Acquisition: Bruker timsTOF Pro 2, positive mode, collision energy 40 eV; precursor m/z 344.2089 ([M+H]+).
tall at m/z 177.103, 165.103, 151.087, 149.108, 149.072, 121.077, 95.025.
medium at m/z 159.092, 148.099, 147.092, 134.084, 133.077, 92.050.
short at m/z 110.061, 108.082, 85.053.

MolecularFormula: C18H25N5O2. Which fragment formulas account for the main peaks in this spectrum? 177.103 C10H13N2O+; 151.087 C8H11N2O+; 121.077 C7H9N2+. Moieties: amide, pyridine, morpholine, pyrazole. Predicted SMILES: CC(C)Cn1cc(C(=O)NCc2cccnc2N2CCOCC2)cn1.
